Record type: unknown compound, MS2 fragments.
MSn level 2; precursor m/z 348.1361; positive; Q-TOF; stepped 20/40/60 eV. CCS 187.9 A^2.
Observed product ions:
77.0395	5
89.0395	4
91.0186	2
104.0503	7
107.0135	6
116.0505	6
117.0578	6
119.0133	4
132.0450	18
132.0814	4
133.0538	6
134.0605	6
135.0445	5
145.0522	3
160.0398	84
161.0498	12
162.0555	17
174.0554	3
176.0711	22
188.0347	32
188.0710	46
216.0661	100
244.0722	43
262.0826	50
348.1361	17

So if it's [M+H]+, the molecule itself is 348.1361 - 1.0073 = 347.1288 Da.
There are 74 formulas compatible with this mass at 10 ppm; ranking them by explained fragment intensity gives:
C10H18FN9O2S 0.0 ppm, 100%
C17H18FN3O4 +2.0 ppm, 100%
C15H20F3N3OS +2.6 ppm, 100%
Equal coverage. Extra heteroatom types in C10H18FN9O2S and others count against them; C17H18FN3O4 stands (+2.0 ppm, RDBE 10).
Fragment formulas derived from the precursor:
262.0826 C12H12N3O4+, loss of C5H7F
244.0722 C12H10N3O3+, loss of C5H9FO
135.0445 C8H7O2+, loss of C9H12FN3O2
89.0395 C4H6FO+, loss of C13H13N3O3
Structural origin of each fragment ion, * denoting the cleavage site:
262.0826 *OC(=O)c1nnn(-c2ccc3c(c2)OCCO3)c1C
244.0722 *C(=O)c1nnn(-c2ccc3c(c2)OCCO3)c1C
135.0445 *c1ccc2c(c1)OCCO2
Structure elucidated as Cc1c(C(=O)OCC2CC(F)C2)nnn1-c1ccc2c(c1)OCCO2; its formula is C17H18FN3O4.
Stereoisomers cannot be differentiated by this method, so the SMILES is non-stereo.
